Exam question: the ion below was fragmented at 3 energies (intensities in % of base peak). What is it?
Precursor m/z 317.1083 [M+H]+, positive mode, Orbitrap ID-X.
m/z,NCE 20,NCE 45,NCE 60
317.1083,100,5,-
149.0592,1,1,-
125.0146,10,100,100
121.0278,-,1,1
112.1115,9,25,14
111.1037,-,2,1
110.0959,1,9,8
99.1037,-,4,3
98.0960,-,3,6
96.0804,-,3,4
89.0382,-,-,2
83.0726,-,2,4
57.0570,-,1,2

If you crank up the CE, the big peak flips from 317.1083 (C14H22ClN2O2S+) to 125.0146 (C7H6Cl+).
1. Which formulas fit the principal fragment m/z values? 125.0146 C7H6Cl+; 112.1115 C7H14N+
2. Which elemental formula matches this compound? C14H21ClN2O2S
3. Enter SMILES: C1CC(CNS(=O)(=O)Cc2ccccc2Cl)CCN1C
